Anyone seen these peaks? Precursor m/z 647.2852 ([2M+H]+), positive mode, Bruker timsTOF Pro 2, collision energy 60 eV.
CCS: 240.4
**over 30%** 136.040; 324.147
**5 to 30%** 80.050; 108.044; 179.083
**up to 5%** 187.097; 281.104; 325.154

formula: C17H17N5O2
smiles: c1c(C#N)ccnc1N1CCN(C(=O)c2ccn(C)c(=O)c2)CC1
